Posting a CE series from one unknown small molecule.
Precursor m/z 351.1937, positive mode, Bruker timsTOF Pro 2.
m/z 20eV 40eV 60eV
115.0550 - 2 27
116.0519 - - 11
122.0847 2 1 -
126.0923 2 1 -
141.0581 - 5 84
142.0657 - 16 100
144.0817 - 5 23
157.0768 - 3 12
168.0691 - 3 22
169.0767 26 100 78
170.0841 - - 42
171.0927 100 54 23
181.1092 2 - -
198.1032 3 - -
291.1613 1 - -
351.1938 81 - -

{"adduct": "[M+H]+", "fragments": "171.0927 C11H11N2+; 170.0841 C11H10N2+; 169.0767 C11H9N2+; 168.0691 C11H8N2+; 157.0768 C10H9N2+; 116.0519 C8H6N+", "formula": "C19H22N6O", "smiles": "COC1CN(Cc2ccc(-c3ccccn3)nc2)CC1c1cn(C)nn1"}
